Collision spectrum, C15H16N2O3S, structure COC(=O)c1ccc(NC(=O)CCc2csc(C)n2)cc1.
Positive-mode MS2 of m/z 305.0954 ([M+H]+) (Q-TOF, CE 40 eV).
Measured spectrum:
70.9955 <9>
85.0111 <16>
112.0220 <90>
114.0177 <5>
126.0378 <100>
128.0338 <5>
154.0328 <58>
